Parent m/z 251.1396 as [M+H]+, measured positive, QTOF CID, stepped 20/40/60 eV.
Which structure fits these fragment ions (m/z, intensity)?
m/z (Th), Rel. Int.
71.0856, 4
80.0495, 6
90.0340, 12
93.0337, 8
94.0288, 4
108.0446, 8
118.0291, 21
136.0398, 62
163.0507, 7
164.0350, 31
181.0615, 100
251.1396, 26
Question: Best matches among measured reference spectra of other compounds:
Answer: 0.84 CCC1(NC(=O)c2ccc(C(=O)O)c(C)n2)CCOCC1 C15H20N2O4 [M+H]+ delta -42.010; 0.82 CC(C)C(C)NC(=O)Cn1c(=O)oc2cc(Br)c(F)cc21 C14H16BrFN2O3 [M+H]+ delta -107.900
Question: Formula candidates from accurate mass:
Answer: C13H18N2O3 (+2.3 ppm), C11H20F2N2S (+3.2 ppm), C8H19ClN6O (+5.7 ppm); 10 CHNOPSFCl formulas within 10 ppm
Question: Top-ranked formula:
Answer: C13H18N2O3
Question: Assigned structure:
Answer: Cc1nc(C(=O)NC(C)C(C)C)ccc1C(=O)O
